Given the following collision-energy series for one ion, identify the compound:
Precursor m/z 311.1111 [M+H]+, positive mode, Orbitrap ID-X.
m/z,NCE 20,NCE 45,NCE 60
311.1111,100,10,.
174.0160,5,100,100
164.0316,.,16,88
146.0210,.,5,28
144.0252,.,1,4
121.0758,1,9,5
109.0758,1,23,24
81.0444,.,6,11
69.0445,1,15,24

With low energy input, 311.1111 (C14H14F3N4O+) is the prominent product ion; with high energy input, 174.0160 (C7H3F3NO+) is.
formula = C14H13F3N4O
smiles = C(F)(F)(F)c1ccc(C(=O)N2CC(Cn3ccnc3)C2)cn1
